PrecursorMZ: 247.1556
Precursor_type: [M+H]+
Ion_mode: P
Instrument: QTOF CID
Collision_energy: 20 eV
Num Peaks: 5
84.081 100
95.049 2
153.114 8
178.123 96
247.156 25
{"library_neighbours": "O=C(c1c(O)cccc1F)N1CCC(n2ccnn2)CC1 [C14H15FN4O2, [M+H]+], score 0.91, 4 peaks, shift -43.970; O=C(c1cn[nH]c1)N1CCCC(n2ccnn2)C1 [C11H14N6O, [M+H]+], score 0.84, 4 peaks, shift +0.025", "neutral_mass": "246.1481", "formula": "C13H18N4O", "diagnostic_ions": "84.081 = tetrahydropyridinium (piperidine type)", "groups": "amide, piperidine", "smiles": "O=C(C1CC=CC1)N1CCCC(n2cncn2)C1"}
